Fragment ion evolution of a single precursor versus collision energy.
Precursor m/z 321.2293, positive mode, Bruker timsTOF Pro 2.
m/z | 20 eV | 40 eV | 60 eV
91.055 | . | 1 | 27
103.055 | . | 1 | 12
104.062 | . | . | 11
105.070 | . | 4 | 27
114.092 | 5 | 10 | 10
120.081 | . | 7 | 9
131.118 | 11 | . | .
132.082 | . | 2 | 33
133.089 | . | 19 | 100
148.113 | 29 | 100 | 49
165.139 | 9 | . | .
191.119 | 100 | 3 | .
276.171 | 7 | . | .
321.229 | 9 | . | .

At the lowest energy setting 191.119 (C11H15N2O+) is the base peak; at the highest, 133.089 (C9H11N+) is.
ADDUCT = [M+H]+
FORMULA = C17H28N4O2
SMILES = CC(C)C(=O)NCCNC(=O)NC(CN(C)C)c1ccccc1
